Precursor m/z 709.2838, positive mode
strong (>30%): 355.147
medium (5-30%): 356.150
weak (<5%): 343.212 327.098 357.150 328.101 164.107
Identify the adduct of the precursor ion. [2M+H]+. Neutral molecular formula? C20H19FN2O3. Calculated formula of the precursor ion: C40H39F2N4O6+. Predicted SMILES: COc1ccc2c(c1)CCCN2C(=O)C1CC(=O)Nc2cc(F)ccc21. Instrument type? Bruker timsTOF Pro 2. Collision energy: 20 eV. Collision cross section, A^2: 259.4.
